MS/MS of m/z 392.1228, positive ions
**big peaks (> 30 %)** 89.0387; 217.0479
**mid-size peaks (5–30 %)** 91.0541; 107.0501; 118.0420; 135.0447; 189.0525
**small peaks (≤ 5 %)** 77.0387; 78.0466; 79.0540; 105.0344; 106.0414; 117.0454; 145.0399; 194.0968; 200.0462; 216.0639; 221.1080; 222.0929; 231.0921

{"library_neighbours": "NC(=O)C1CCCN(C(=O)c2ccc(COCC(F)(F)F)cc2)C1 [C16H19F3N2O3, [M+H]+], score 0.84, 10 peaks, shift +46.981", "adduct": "[M+H]+", "neutral_mass": "391.1144", "formula": "C19H16F3N3O3", "precursor_ion": "C19H17F3N3O3+", "groups": "amide; benzene ring; trifluoromethyl", "smiles": "Cc1cc(-c2nnco2)ccc1NC(=O)c1ccc(COCC(F)(F)F)cc1", "instrument": "Bruker timsTOF Pro 2", "collision_energy": "60 eV", "ccs": "201.5"}
